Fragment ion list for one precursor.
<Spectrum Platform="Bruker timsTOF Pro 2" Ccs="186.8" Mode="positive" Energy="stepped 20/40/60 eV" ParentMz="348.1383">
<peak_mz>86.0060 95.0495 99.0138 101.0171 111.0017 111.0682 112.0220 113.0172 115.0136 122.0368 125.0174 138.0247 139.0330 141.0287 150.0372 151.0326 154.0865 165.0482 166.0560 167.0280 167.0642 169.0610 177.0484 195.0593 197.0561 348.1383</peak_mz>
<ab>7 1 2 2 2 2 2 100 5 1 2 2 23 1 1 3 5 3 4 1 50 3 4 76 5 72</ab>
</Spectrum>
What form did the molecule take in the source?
[M+H]+
Which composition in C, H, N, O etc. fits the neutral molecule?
C17H21N3O3S
Which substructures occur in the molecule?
amide, methoxy, aniline nitrogen, benzene ring, piperidine, thiazole
Annotation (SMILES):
COc1cc(NC(=O)C2CCN(c3nccs3)CC2)cc(OC)c1
